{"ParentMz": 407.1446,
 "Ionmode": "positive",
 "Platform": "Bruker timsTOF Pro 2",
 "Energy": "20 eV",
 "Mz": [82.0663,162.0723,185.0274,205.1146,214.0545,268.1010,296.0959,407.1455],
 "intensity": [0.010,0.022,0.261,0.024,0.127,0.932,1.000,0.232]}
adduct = [M+H]+
formula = C20H23FN2O4S
fragments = 296.0959 C14H18NO4S+
smiles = CCOc1ccc(S(=O)(=O)N2CCC(C(=O)Nc3ccc(F)cc3)CC2)cc1
